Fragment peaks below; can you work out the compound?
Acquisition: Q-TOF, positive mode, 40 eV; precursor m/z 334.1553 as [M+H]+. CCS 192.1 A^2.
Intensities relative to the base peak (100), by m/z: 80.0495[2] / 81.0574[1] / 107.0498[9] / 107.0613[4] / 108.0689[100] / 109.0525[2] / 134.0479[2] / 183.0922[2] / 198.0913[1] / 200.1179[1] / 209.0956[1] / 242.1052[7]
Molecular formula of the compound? C20H19N3O2. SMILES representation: O=C(Cc1cccc(O)c1)Nc1ccc(NCc2ccccn2)cc1.
